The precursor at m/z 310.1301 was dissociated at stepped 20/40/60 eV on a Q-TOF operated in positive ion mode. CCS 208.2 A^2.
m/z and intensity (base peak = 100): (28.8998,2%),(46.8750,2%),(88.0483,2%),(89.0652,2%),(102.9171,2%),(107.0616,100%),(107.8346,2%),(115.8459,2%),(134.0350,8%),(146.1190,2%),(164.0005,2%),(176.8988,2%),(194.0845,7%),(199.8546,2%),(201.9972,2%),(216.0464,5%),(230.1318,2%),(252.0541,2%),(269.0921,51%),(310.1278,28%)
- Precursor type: [M+H]+
- Determine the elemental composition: C16H15N5O2
- Proposed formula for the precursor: C16H16N5O2+
- Annotate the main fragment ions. 269.0921 C13H11N5O2+; 134.0350 C6H4N3O+; 107.0616 C6H7N2+
- Fragment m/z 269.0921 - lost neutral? C3H5
- Proposed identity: 3-oxo-N-[1-(pyridin-4-yl)but-3-en-1-yl]-2H,3H-[1,2,4]triazolo[4,3-a]pyridine-6-carboxamide
- Canonical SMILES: C=CCC(NC(=O)c1ccc2n[nH]c(=O)n2c1)c1ccncc1
